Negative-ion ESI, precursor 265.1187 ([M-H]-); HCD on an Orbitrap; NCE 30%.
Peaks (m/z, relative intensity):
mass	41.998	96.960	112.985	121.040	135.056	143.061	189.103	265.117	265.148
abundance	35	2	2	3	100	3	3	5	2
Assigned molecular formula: C13H18N2O4. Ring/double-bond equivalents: 6. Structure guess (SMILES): COCC(C)(CC(=O)O)NC(=O)c1cccc(C)n1.
